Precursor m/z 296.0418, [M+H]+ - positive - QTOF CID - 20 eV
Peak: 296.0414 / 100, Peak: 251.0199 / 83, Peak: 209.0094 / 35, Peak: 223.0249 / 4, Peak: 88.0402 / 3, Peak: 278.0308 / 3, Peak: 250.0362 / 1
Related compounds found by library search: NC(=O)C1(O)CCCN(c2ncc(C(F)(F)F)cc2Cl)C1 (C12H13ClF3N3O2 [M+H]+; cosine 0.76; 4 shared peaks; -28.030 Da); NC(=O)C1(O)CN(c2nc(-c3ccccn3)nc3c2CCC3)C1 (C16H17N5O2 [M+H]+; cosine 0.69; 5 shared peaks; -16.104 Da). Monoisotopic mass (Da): 295.0335. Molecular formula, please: C10H9ClF3N3O2. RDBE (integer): 6. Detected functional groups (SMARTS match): amide, alcohol, pyridine, trifluoromethyl, aryl chloride. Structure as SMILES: NC(=O)C1(O)CN(c2ncc(C(F)(F)F)cc2Cl)C1.
